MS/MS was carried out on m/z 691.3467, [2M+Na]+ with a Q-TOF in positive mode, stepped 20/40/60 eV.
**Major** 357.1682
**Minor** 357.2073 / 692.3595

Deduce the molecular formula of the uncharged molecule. C20H22N4O.
